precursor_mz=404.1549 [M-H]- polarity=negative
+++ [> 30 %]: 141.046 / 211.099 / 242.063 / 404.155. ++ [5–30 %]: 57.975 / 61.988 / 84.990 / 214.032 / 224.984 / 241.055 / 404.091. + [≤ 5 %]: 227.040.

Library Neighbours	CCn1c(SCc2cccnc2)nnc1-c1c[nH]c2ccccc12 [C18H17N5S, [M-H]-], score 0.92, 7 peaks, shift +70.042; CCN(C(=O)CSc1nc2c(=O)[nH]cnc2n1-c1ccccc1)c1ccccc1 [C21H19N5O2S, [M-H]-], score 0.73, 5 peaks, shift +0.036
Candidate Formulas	C22H23N5OS (-0.4 ppm), C22H29ClNO2P (-0.7 ppm), C17H26F2N3O4P (-1.8 ppm), C13H23N7O8 (+3.4 ppm), C23H24N3O2P (+3.9 ppm); 60 CHNOPSFCl formulas within 5 ppm
Formula	C22H23N5OS
Fragments	241.055 C12H9N4S-, 211.099 C12H11N4-, 57.975 CNS-
Groups	amide, thioether, benzene ring, indole
Smiles	CCn1c(SCC(=O)NCCc2ccccc2)nnc1-c1c[nH]c2ccccc12
Instrument	Orbitrap ID-X
Collision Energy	stepped or merged NCE 20/30/45/60
